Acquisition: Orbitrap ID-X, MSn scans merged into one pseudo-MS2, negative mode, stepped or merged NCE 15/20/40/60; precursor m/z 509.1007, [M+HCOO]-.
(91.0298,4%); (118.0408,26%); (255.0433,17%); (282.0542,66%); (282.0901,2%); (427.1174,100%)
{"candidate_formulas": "C22H18Cl2N8 (-1.4 ppm), C19H17F5N2O6 (+3.9 ppm), C15H22FN6O6PS (-3.9 ppm), C13H25FN4O9S2 (-4.7 ppm); 203 CHNOPSFCl formulas within 5 ppm", "formula": "C22H18Cl2N8", "class": "Diazines / Pyrimidines and pyrimidine derivatives", "smiles": "Cc1cnc(-c2cnc(NCCNc3ccc(C#N)cn3)nc2-c2ccc(Cl)cc2Cl)[nH]1"}
